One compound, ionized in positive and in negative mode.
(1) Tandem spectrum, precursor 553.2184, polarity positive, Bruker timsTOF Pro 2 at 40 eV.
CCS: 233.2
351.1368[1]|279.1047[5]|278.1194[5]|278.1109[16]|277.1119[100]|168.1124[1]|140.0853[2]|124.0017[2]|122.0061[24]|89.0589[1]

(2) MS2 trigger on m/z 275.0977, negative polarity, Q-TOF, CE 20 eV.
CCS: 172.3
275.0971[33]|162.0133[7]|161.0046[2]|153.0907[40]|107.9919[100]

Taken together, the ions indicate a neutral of 276.1056 from 553.2184 as [2M+H]+, 276.1050 from 275.0977 as [M-H]-.
Question: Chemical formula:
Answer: C13H16N4OS
Question: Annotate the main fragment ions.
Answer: from the [2M+H]+ precursor, 277.1119 C13H17N4OS+; 122.0061 C6H4NS+
Question: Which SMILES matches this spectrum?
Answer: CC(C)(C)Cc1nnc(NCc2cc(C#N)cs2)o1
